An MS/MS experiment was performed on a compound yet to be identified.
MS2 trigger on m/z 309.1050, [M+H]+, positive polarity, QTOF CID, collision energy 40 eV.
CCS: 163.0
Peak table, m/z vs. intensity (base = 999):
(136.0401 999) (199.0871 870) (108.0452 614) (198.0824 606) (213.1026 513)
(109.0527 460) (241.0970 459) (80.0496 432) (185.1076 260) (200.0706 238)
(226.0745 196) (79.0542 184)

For [M+H]+ the neutral molecule weighs 309.1050 - 1.0073 = 308.0977.
Elemental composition C15H14F2N2O3 (+1.5 ppm, RDBE 9), picked from 54 formulas within 10 ppm.
Explaining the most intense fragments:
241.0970 C14H13N2O2+, loss of CH2F2O
213.1026 C13H13N2O+, loss of C2H2F2O2
199.0871 C12H11N2O+, loss of C3H4F2O2
109.0527 C6H7NO+, loss of C9H8F2NO2
80.0496 C5H6N+, loss of C10H9F2NO3
Observed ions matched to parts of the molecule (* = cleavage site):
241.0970 *c1cc(NC(=O)c2ccn(C)c(=O)c2)ccc1C
109.0527 *c1ccn(C)c(=O)c1
Compound: N(C(=O)c1ccn(C)c(=O)c1)c1ccc(C)c(OC(F)F)c1; Formula: C15H14F2N2O3
